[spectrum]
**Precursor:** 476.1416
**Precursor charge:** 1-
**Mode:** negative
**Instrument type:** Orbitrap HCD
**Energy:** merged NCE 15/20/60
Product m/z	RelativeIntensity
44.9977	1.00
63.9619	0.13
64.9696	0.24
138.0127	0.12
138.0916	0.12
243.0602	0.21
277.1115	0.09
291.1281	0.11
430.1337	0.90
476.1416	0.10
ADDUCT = [M+HCOO]-
NEUTRAL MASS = 431.1450
CANDIDATE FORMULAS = C14H27ClF5N3O2S (+0.3 ppm), C24H27Cl2NO2 (+3.5 ppm), C20H25N5O2S2 (-3.6 ppm); 96 CHNOPSFCl formulas within 5 ppm
FORMULA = C20H25N5O2S2
GROUPS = amide; thioether; piperidine; thiophene
NAME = N-CYCLOPROPYL-1-{6-[({[(THIOPHEN-2-YL)METHYL]CARBAMOYL}METHYL)SULFANYL]PYRIDAZIN-3-YL}PIPERIDINE-3-CARBOXAMIDE
SMILES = N1(c2ccc(SCC(=O)NCc3cccs3)nn2)CCCC(C(=O)NC2CC2)C1
